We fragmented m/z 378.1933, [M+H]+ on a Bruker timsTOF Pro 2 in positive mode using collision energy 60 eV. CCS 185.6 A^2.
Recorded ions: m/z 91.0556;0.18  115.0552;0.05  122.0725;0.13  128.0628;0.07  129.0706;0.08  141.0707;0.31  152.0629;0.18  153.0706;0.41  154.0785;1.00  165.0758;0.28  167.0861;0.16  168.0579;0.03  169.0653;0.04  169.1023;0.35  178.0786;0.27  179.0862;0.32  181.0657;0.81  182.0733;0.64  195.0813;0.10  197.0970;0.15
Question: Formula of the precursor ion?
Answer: C21H24N5O2+
Question: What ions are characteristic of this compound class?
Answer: 91.0556 = benzyl/tropylium
Question: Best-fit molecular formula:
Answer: C21H23N5O2
Question: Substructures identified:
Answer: urea, benzene ring
Question: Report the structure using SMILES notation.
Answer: Cc1cccc(Oc2ccccc2CNC(=O)NC2CCc3ncnn3C2)c1
